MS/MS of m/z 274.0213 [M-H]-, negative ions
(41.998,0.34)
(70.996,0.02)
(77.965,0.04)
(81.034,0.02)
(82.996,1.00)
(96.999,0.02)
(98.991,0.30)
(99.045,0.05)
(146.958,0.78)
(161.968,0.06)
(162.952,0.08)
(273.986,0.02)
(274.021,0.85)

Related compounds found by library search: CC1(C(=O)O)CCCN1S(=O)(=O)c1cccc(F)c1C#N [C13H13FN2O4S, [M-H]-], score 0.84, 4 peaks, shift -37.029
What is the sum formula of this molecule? C10H13NO4S2
Give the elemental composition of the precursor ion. C10H12NO4S2-
Annotate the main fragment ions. 146.958 C4H3O2S2-, 82.996 C4H3S-, 41.998 CNO-
Functional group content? amide, sulfonamide, thiophene
Deduced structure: CC1(C(=O)NS(=O)(=O)c2cccs2)CCOC1
Instrument: Orbitrap ID-X
Collision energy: NCE 45
